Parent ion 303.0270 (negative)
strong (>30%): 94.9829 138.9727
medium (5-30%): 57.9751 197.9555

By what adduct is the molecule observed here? [M-H]-. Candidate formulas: C14H12N2O2S2 (+0.8 ppm), C19H6F2O2 (+2.3 ppm), C9H4F4N6O2 (+3.6 ppm), C13H8N2O7 (+3.7 ppm); 37 CHNOPSFCl formulas within 5 ppm. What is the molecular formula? C14H12N2O2S2. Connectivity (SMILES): Cc1ccc(CSc2nc3[nH]c(O)cc(=O)c3s2)cc1. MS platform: Orbitrap ID-X. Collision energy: NCE 60.
